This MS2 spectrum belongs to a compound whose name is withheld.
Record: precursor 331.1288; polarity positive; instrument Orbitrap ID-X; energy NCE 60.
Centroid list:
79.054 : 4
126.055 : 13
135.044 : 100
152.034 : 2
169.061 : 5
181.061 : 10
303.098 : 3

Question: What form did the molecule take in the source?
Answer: [M+H]+
Question: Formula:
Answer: C17H18N2O5
Question: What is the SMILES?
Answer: CCOc1cn(C)c(C(=O)NCc2ccc3c(c2)OCO3)cc1=O
